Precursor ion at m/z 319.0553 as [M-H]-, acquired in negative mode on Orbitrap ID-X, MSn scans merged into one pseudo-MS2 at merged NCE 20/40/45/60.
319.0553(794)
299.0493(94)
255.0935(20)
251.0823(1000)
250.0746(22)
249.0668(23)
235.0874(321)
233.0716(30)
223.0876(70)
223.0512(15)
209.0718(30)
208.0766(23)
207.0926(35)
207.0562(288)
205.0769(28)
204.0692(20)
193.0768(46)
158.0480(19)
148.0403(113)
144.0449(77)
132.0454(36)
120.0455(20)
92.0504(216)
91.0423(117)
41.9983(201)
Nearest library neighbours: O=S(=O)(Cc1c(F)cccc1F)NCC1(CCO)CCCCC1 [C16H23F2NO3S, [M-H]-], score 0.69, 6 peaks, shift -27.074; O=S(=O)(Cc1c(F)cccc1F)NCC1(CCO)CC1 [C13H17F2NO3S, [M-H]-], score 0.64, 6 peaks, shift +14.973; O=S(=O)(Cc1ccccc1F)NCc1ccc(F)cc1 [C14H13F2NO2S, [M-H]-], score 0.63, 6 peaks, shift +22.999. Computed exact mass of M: 320.0631. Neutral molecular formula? C15H13FN2O3S. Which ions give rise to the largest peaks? 299.0493 C15H11N2O3S-, 144.0449 C9H6NO-, 92.0504 C6H6N-, 91.0423 C6H5N-, 41.9983 CNO-. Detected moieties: lactam, aniline nitrogen, sulfonamide, benzene ring, aryl fluoride. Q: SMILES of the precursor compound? O=C1CCc2cc(S(=O)(=O)Nc3ccccc3)c(F)cc2N1.
